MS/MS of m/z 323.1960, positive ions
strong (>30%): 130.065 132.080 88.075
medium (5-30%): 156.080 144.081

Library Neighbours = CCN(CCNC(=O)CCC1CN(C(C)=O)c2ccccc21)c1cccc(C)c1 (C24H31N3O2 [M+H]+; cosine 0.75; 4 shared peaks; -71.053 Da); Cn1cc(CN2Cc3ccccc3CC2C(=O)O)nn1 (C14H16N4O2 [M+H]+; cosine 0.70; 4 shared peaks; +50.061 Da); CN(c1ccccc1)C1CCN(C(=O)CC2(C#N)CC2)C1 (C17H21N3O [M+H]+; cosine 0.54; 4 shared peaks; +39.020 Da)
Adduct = [M+H]+
Neutral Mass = 322.1893
Formula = C17H26N2O4
Fragments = 132.080 C9H10N+; 130.065 C9H8N+; 88.075 C4H10NO+
Smiles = COCC(O)CN(CCO)CC(O)Cn1ccc2ccccc21
Name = 1-[(2-HYDROXY-3-METHOXYPROPYL)(2-HYDROXYETHYL)AMINO]-3-(1H-INDOL-1-YL)PROPAN-2-OL
Instrument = Orbitrap ID-X
Collision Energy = NCE 60
